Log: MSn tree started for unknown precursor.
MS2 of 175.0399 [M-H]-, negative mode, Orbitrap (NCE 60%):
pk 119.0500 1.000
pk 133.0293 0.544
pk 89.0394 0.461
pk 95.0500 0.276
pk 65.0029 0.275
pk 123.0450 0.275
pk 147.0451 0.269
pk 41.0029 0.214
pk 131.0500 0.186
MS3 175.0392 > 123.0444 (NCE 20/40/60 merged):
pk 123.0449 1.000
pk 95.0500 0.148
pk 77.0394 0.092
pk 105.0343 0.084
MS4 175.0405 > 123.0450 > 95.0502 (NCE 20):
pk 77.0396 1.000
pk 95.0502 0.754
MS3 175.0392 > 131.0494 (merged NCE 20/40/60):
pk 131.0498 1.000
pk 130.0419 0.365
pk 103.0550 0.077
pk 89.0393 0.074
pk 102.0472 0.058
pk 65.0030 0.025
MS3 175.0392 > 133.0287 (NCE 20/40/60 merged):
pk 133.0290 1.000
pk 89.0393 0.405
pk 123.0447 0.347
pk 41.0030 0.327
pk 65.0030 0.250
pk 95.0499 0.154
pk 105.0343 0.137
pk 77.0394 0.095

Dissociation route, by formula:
C10H7O3- -(C3O)-> C7H7O2- -(CO)-> C6H7O-
C10H7O3- -(CO2)-> C9H7O-
C10H7O3- -(C2H2O)-> C8H5O2-
1. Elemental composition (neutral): C10H8O3
2. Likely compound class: Coumarins and derivatives / Hydroxycoumarins
3. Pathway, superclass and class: Shikimates and Phenylpropanoids / Coumarins
4. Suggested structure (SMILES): Cc1cc(=O)oc2cc(O)ccc12
5. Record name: 4-methylumbelliferone
